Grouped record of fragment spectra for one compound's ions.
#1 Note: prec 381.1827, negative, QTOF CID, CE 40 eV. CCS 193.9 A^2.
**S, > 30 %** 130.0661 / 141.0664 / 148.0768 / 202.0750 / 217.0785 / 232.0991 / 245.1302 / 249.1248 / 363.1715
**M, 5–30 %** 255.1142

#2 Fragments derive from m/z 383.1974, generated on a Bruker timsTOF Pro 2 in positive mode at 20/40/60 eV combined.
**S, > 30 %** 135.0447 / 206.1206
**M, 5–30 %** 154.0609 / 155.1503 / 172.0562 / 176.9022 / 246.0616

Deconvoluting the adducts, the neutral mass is 382.1900 from 381.1827 as [M-H]-; 382.1901 from 383.1974 as [M+H]+.
Formula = C22H26N2O4
Fragments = from the [M-H]- precursor, 249.1248 C13H17N2O3-; 245.1302 C14H17N2O2-; 202.0750 C11H10N2O2-; 141.0664 C6H9N2O2-; 130.0661 C9H8N-
Smiles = COc1ccccc1C(=O)NC(C(=O)NC1c2ccccc2CC1O)C(C)C
